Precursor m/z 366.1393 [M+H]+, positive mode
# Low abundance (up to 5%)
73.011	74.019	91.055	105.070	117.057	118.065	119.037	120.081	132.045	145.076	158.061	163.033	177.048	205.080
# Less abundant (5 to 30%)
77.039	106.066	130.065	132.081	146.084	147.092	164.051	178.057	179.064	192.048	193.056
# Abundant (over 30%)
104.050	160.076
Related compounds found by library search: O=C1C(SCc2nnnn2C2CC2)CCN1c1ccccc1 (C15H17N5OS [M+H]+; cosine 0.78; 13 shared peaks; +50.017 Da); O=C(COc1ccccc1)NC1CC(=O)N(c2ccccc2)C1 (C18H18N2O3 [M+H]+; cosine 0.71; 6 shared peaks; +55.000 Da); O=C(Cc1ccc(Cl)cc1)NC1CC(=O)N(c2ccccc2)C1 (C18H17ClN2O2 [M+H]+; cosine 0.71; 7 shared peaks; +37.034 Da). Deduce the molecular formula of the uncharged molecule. C19H19N5OS. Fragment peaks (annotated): 193.056 C8H9N4S+, 164.051 C9H10NS+, 160.076 C10H10NO+, 106.066 C7H8N+, 104.050 C7H6N+. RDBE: 13. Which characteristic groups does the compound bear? lactam, thioether, benzene ring. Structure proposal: Cc1cc(C)cc(-n2nnnc2SC2CCN(c3ccccc3)C2=O)c1. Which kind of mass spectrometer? Bruker timsTOF Pro 2. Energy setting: 40 eV. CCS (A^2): 193.1.
